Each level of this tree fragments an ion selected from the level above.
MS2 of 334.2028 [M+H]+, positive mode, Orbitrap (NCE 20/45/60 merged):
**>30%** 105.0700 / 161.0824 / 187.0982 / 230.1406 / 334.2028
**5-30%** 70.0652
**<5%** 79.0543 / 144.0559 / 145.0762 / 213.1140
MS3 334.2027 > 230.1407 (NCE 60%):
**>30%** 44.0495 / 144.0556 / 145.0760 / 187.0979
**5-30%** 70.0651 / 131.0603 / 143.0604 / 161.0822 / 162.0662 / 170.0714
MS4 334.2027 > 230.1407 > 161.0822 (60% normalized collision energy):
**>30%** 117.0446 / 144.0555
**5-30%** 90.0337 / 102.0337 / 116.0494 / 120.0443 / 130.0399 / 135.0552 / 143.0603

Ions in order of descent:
C20H24N5+ -(C8H8)-> C12H16N5+
1. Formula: C20H23N5
2. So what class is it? Organoheterocyclic compounds > Diazinanes > Piperazines
3. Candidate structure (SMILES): CC(Nc1nc(N2CCNCC2)nc2ccccc12)c1ccccc1
